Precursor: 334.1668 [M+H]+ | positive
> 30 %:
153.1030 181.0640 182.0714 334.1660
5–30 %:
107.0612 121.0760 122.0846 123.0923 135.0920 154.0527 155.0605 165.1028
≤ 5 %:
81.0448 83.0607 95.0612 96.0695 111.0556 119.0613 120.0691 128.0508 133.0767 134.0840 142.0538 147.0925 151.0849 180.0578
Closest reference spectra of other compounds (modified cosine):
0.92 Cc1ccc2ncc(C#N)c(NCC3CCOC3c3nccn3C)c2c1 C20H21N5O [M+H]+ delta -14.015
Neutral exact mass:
333.1590
Neutral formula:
C19H19N5O
Which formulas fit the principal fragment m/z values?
182.0714 C11H8N3+, 165.1028 C9H13N2O+, 155.0605 C10H7N2+, 153.1030 C8H13N2O+, 135.0920 C8H11N2+, 123.0923 C7H11N2+, 122.0846 C7H10N2+, 107.0612 C6H7N2+
Rings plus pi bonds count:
13
What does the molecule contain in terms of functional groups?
nitrile, benzene ring, pyridine, imidazole
Suggested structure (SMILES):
Cn1ccnc1C1OCCC1CNc1c(C#N)cnc2ccccc12
Instrument:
Bruker timsTOF Pro 2
Energy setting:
stepped 20/40/60 eV
Collision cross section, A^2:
178.8
